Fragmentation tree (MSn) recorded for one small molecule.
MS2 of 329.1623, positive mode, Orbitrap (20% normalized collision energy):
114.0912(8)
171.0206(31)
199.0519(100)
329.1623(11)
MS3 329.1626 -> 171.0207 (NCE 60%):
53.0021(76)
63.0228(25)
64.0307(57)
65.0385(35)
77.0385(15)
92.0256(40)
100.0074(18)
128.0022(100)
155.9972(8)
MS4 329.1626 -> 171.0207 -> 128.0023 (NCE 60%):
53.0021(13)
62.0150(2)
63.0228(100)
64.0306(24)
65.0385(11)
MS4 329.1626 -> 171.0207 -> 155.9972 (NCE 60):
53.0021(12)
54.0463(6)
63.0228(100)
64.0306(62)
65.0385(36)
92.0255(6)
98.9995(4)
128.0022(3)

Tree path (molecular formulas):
C16H26ClN2O3+ -(C8H18N2O)-> C8H8ClO2+ -(C2H3O)-> C6H5ClO+
C16H26ClN2O3+ -(C8H18N2O)-> C8H8ClO2+ -(CH3)-> C7H5ClO2+
By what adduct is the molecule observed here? [M+H]+. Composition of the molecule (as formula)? C16H25ClN2O3. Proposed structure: CCOc1c(Cl)cc(CNCCN2CCOCC2)cc1OC.
